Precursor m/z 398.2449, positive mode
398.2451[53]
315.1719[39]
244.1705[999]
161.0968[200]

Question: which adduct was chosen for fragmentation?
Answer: [M+H]+
Question: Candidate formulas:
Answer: C16H37ClN5O2P (+0.7 ppm), C15H33ClFN7O2 (+2.0 ppm), C23H31N3O3 (+2.7 ppm), C28H31NO (-7.4 ppm), C19H27N9O (+9.5 ppm); 50 CHNOPSFCl formulas within 10 ppm
Question: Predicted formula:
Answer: C23H31N3O3
Question: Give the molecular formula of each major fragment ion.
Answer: 244.1705 C16H22NO+; 161.0968 C11H13O+
Question: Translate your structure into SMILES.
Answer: CC1(C)Cc2cccc(CN3CCCCC3c3nnc(C4CCOCC4)o3)c2O1
Question: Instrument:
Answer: Bruker timsTOF Pro 2
Question: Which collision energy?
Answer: 20 eV
Question: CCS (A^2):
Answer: 200.9
